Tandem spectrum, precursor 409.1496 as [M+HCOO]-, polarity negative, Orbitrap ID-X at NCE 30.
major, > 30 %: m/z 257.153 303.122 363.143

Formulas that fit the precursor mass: C12H21FN6O6 (+2.0 ppm), C19H24O7 (-2.2 ppm), C15H20F4N4O2 (-2.3 ppm), C17H24ClF3N2O (-4.2 ppm); 42 CHNOPSFCl formulas within 5 ppm
Which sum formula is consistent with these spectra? C19H24O7
From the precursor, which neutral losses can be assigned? CH2O2 (formic acid from the adduct) to 363.143
What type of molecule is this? Lipids and lipid-like molecules > Prenol lipids > Diterpenoids
Does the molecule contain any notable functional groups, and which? carboxylic acid; lactone; alcohol
Candidate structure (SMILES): C=C1CC23CC1CCC2C12OC(=O)C(C)(C(O)C(O)C1O)C2C3C(=O)O
Identified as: Gibberellin A79
